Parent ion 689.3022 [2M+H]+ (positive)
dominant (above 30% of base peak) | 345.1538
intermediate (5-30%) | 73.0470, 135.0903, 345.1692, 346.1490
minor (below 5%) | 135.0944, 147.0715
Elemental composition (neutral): C15H19F3N4O2. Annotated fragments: 345.1538 C15H20F3N4O2+; 147.0715 C6H9F2N2+; 135.0903 C8H11N2+. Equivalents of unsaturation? 7. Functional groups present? amide; lactam; pyrazole; trifluoromethyl. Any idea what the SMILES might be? Cn1ncc2c1CCCC2NC(=O)C1CC(=O)N(CC(F)(F)F)C1. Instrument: Bruker timsTOF Pro 2. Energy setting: 40 eV. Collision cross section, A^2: 236.8.
